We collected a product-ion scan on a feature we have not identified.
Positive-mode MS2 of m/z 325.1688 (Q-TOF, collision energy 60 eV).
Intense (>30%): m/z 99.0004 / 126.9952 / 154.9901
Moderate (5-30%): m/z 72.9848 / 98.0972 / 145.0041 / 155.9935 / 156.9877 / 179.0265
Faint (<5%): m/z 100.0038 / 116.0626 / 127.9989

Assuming [M+H]+, what neutral mass results? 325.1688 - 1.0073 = 324.1615 Da.
My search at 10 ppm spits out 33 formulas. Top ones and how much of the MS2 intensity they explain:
C12H22F2N4O4 +1.9 ppm, 51%
C17H25ClN2O2 +3.3 ppm, 92%
C16H25N2O3P +3.8 ppm, 89%
Fragment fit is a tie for C17H25ClN2O2 and C16H25N2O3P. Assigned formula C17H25ClN2O2 (+3.3 ppm, RDBE 6).
Annotated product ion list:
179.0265 C10H8ClO+, loss of C7H18N2O
154.9901 C7H4ClO2+, loss of C10H22N2
126.9952 C6H4ClO+, loss of C11H22N2O
116.0626 C9H8+, loss of C8H18ClN2O2
99.0004 C5H4Cl+, loss of C12H22N2O2
98.0972 C6H12N+, loss of C11H14ClNO2
What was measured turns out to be CNCC1CCCN(C(=O)c2cc(Cl)ccc2OC(C)C)C1, i.e. C17H25ClN2O2.
